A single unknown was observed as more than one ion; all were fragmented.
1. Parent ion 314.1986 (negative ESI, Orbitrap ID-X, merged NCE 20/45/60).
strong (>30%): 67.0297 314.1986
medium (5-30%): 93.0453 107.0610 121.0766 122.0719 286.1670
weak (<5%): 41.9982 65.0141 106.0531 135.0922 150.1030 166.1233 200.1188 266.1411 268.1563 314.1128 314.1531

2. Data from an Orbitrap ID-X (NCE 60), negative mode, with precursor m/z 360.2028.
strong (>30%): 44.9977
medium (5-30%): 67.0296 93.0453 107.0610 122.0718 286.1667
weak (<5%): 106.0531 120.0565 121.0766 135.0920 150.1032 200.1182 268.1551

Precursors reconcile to 315.2059 from 314.1986 as [M-H]-; 315.2046 from 360.2028 as [M+HCOO]-.
FORMULA	C17H25N5O
FRAGMENTS	from the [M+HCOO]- precursor, 286.1667 C15H20N5O-, 122.0718 C6H8N3-, 107.0610 C6H7N2-, 93.0453 C5H5N2-, 67.0296 C3H3N2-
NAME	rac-(1R,2R)-2-{[(5-cyclobutyl-1H-pyrazol-3-yl)methyl]amino}-4-[(1H-pyrazol-1-yl)methyl]cyclopentan-1-ol
SMILES	OC1CC(Cn2cccn2)CC1NCc1cc(C2CCC2)[nH]n1
